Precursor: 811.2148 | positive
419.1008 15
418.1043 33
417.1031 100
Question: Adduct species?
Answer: [2M+Na]+
Question: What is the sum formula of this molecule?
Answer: C17H22N4O3S2
Question: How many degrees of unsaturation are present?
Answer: 9
Question: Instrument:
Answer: Bruker timsTOF Pro 2
Question: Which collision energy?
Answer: 60 eV
Question: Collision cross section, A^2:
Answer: 258.0
